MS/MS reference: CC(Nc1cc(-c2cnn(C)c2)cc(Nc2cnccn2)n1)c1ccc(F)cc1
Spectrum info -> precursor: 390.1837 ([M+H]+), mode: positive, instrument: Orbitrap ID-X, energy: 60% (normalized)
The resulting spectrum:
95.049 43
96.056 37
97.040 38
103.054 645
123.060 1000
146.071 24
173.082 127
200.093 27
224.093 28
251.104 112
268.131 122
